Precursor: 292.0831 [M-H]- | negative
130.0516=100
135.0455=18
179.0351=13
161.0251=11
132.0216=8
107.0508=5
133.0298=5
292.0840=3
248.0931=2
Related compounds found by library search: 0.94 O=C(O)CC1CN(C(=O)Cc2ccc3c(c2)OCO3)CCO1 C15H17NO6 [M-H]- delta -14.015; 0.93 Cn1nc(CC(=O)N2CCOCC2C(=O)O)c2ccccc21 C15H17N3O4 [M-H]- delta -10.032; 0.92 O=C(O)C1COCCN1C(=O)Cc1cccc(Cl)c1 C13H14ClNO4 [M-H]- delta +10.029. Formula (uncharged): C14H15NO6. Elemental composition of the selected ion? C14H14NO6-. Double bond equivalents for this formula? 8. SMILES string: O=C(O)C1COCCN1C(=O)Cc1ccc2c(c1)OCO2. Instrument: Bruker timsTOF Pro 2. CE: 20/40/60 eV combined. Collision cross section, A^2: 170.9.
